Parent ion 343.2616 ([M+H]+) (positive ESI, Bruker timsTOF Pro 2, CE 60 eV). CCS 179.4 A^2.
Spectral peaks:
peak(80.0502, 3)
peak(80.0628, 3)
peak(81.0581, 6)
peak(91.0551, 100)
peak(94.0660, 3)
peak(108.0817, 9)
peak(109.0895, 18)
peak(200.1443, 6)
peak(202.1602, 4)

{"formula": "C19H30N6", "precursor_ion": "C19H31N6+", "rdbe": "8", "smiles": "CC(c1nnnn1C)N(C)CC1(C)CCN(Cc2ccccc2)CC1"}
